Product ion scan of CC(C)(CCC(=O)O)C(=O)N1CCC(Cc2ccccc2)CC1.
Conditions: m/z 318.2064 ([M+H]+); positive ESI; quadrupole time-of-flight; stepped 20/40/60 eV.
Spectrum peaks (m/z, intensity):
mz=91.0546, ab=79; mz=117.0703, ab=21; mz=131.0860, ab=7; mz=176.1437, ab=39; mz=202.1231, ab=8; mz=272.2014, ab=100; mz=300.1965, ab=100; mz=318.2068, ab=12
